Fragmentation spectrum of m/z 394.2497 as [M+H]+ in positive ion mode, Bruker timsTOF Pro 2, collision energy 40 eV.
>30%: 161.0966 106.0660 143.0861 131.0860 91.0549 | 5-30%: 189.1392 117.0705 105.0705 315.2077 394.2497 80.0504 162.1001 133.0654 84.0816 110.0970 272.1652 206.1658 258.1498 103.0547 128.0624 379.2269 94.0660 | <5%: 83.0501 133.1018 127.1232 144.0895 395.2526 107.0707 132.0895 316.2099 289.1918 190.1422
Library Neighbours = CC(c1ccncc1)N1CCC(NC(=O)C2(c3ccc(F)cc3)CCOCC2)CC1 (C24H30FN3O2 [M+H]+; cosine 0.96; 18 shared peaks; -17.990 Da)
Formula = C24H31N3O2
Fragments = 161.0966 C11H13O+; 143.0861 C11H11+; 106.0660 C7H8N+
Diagnostic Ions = 84.0816 = tetrahydropyridinium (piperidine type)
Smiles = C1CC(C(=O)NC2CCN(C(C)c3ccncc3)CC2)(c2ccccc2)CCO1
